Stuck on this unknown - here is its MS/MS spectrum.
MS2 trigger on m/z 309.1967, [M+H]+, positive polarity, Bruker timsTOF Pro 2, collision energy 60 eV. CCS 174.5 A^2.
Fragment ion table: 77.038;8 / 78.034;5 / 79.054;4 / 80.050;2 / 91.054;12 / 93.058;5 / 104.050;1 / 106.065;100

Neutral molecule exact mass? 308.1889. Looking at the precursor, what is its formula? C20H25N2O+. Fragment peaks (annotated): 106.065 C7H8N+, 93.058 C6H7N+, 91.054 C7H7+, 79.054 C6H7+, 78.034 C5H4N+, 77.038 C6H5+. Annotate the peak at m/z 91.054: C7H7+. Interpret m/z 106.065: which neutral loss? C13H17NO. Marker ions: 91.054 = benzyl/tropylium, 77.038 = phenyl. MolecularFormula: C20H24N2O. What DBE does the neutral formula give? 10. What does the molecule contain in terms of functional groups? amide; benzene ring; pyridine. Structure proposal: O=C(CCc1ccncc1)NC1CCCC1Cc1ccccc1.
